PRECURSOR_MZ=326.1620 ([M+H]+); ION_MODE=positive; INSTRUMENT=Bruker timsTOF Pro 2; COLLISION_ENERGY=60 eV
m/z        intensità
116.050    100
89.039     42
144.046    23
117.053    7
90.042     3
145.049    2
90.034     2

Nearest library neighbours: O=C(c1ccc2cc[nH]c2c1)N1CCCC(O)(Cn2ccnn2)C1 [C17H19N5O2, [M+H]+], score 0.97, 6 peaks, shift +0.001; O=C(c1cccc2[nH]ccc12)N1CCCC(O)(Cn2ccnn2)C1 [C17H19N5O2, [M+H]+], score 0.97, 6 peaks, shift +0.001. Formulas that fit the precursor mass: C17H19N5O2 (+2.6 ppm), C16H24ClN3O2 (-3.0 ppm), C9H24ClN9S (-5.1 ppm); 31 CHNOPSFCl formulas within 10 ppm. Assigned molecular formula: C17H19N5O2. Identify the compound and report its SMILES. CCn1cnnc1C1CN(C(=O)c2ccc(C#N)cc2C)CCO1.
